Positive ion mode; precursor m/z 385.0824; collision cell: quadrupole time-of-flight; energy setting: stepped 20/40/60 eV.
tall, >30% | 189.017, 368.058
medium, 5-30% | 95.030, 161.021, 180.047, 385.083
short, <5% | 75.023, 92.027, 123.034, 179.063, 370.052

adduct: [M+H]+
formula: C17H15F3N2O3S
smiles: NC(=O)c1c(NC(=O)c2ccc(OC(F)(F)F)cc2)sc2c1CCCC2
